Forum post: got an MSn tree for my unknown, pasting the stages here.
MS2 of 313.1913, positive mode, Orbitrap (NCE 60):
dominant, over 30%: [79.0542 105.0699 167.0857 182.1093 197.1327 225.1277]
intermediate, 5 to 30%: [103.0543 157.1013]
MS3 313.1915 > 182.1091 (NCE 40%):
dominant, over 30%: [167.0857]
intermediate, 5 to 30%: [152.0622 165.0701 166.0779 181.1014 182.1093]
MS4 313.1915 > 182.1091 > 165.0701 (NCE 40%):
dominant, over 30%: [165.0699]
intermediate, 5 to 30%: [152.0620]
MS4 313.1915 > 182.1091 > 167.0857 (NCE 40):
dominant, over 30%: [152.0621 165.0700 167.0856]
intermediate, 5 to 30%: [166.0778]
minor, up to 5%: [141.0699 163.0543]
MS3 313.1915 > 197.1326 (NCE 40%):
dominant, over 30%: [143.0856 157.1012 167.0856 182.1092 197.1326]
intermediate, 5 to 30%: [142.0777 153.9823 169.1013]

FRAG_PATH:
C19H25N2O2+ -(C5H11N2O2)-> C14H14+ -(CH5)-> C13H9+
C19H25N2O2+ -(C5H11N2O2)-> C14H14+ -(CH3)-> C13H11+
C19H25N2O2+ -(C4H8N2O2)-> C15H17+
adduct: [M+H]+
formula: C19H24N2O2
smiles: Cc1cc(C)cc(Oc2ccc(CNC(=O)C(C)N)cc2C)c1
